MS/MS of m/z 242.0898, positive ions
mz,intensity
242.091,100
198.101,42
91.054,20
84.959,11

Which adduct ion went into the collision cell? [M+Na]+
Based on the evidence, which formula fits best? C11H13N3O2
Which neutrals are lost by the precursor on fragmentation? CO2 (carbon dioxide) to 198.101
Groups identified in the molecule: carboxylic acid, pyridine
Identify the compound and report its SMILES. CC(C)Cc1nnc2c(C(=O)O)cccn12
Instrument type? Orbitrap ID-X, MSn scans merged into one pseudo-MS2
Collision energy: NCE 20/30/40/60 merged
